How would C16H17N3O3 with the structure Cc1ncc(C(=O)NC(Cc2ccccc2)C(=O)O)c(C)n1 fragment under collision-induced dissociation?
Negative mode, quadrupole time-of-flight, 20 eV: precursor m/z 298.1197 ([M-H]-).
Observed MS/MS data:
strong (>30%): 107.062 [C6H7N2-] 254.130 [C15H16N3O-] 298.121 [C16H16N3O3-]
medium (5-30%): 147.045 [C9H7O2-] 150.067 [C7H8N3O-] 162.067 [C8H8N3O-]
weak (<5%): 146.060 [C9H8NO-] 163.074 252.114 [C15H14N3O-]
